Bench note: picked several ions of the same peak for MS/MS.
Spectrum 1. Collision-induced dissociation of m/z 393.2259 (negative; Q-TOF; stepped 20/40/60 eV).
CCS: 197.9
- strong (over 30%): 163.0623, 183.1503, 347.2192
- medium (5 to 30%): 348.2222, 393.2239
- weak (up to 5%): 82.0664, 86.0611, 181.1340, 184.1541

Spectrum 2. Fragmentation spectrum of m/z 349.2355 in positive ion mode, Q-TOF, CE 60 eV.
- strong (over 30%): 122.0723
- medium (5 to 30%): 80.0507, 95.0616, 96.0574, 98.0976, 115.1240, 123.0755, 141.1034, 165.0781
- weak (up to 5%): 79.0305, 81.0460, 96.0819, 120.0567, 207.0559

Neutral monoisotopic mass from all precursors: 348.2277 from 393.2259 as [M+HCOO]-; 348.2282 from 349.2355 as [M+H]+.
Question: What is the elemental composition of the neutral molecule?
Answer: C17H28N6O2
Question: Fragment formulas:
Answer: from the [M+HCOO]- precursor, 347.2192 C17H27N6O2-, 183.1503 C10H19N2O-, 163.0623 C7H7N4O-
Question: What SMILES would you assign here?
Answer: CC(C)C(=O)NCC1CCCN(C(=O)NCCNc2ncccn2)C1
